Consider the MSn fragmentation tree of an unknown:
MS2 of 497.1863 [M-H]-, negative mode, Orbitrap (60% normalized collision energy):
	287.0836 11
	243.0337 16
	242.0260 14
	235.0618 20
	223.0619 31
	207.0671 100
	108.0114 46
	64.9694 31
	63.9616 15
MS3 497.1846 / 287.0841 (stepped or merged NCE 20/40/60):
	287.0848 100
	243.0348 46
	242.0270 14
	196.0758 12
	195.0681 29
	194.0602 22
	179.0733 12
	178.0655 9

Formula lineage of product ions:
C25H29N4O5S-, minus C7H18N2O3S gives C18H11N2O2-
Which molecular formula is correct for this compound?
C25H30N4O5S
Which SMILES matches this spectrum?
C1(=O)C(=O)N(CCN2CCCCC2)C(c2cccnc2)C1=C(O)c1ccc(S(=O)(=O)N(C)C)cc1
